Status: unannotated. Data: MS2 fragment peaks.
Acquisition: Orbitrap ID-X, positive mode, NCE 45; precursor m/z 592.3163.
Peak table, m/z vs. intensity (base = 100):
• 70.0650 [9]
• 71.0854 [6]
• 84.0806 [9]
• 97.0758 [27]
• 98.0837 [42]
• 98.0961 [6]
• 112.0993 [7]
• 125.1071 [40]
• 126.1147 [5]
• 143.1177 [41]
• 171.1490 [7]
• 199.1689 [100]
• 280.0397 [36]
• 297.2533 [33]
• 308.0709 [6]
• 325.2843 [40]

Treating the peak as [M+H]+ leaves a neutral of 592.3163 - 1.0073 = 591.3090 Da.
161 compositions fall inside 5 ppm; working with C32H44F3N3O2S (-2.7 ppm; RDBE 11).
Here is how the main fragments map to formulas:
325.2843 C19H37N2O2+, loss of C13H8F3NS
199.1689 C12H23O2+, loss of C20H22F3N3S
143.1177 C7H15N2O+, loss of C25H30F3NOS
125.1071 C7H13N2+, loss of C25H32F3NO2S
98.0837 C5H10N2+, loss of C27H35F3NO2S
Compound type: Phenothiazines
It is Fluphenazine decanoate, C32H44F3N3O2S; SMILES string CCCCCCCCCC(=O)OCCN1CCN(CCCN2c3ccccc3Sc3ccc(C(F)(F)F)cc32)CC1.
